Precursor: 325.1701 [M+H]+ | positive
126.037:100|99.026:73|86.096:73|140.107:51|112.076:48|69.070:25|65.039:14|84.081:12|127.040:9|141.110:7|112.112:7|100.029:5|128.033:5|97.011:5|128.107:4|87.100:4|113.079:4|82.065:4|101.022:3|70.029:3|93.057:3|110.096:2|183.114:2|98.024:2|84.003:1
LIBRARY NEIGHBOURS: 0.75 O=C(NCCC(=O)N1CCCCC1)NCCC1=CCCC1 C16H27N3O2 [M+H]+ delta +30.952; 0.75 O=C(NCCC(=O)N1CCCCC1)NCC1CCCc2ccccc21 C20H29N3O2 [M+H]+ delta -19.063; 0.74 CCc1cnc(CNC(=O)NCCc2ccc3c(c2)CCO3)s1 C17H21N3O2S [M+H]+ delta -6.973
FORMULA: C15H24N4O2S
FRAGMENTS: 140.107 C8H14NO+; 126.037 C6H8NS+; 112.076 C6H10NO+; 86.096 C5H12N+; 69.070 C5H9+
SMILES: CCc1cnc(CNC(=O)NCCC(=O)N2CCCCC2)s1
NAME: 3-[(5-ethyl-1,3-thiazol-2-yl)methyl]-1-[3-oxo-3-(piperidin-1-yl)propyl]urea
INSTRUMENT: Bruker timsTOF Pro 2
COLLISION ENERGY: 60 eV
CCS: 179.8
